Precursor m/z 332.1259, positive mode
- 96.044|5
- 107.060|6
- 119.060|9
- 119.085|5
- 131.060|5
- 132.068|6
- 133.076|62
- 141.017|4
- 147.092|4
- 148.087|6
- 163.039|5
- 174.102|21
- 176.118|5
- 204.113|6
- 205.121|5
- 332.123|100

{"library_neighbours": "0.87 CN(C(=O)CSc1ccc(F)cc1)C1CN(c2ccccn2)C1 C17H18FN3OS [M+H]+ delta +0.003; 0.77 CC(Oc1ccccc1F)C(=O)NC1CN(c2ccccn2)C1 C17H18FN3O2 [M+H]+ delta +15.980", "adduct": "[M+H]+", "neutral_mass": "331.1200", "formula": "C16H18ClN5O", "fragments": "204.113 C11H14N3O+, 174.102 C10H12N3+, 148.087 C8H10N3+, 133.076 C8H9N2+, 132.068 C8H8N2+, 131.060 C8H7N2+, 119.060 C7H7N2+, 107.060 C6H7N2+", "smiles": "Cc1ccc(N2CC(N(C)C(=O)Nc3ccccc3Cl)C2)nn1", "instrument": "Orbitrap ID-X", "collision_energy": "stepped or merged NCE 20/45/60"}
